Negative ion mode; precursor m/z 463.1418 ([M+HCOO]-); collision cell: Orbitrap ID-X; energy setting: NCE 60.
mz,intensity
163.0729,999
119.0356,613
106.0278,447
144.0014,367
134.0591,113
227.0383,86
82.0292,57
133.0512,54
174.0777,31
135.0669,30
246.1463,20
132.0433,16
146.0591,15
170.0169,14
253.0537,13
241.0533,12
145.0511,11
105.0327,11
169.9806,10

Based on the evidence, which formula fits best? C18H20ClFN8O. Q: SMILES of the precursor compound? CCn1nnc2c(N3CCN(CC(=O)Nc4ccc(F)c(Cl)c4)CC3)ncnc21.
